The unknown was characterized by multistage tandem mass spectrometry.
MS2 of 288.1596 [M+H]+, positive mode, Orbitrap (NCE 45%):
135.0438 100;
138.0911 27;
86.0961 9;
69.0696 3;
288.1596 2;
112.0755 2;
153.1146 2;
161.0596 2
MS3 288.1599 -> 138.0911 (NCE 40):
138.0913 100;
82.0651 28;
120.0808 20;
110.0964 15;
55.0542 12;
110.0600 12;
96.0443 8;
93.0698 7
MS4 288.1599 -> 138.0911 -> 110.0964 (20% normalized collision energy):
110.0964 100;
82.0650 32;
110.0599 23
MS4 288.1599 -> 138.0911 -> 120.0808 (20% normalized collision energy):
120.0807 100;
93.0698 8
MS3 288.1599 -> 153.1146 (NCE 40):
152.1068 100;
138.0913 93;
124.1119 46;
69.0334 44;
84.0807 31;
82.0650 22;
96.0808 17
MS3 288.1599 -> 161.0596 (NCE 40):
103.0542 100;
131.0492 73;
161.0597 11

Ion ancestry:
C17H22NO3+ -(C9H10O2)-> C8H12NO+ -(CO)-> C7H12N+
C17H22NO3+ -(C9H10O2)-> C8H12NO+ -(H2O)-> C8H10N+
C17H22NO3+ -(C8H7O2)-> C9H15NO+
C17H22NO3+ -(C7H13NO)-> C10H9O2+
FORMULA: C17H21NO3
CLASS: Benzodioxoles
NP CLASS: Alkaloids / Lysine alkaloids / Piperidine alkaloids
SMILES: O=C(C=CCCc1ccc2c(c1)OCO2)N1CCCCC1
NAME: Piperanine
